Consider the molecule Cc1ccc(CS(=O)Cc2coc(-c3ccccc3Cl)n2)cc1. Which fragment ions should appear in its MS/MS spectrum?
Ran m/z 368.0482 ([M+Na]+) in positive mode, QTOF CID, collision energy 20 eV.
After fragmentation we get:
176.027, 4; 215.011, 11; 262.978, 100 C10H7ClNNaO2S+; 368.049, 51 C18H16ClNNaO2S+
CCS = 177.7
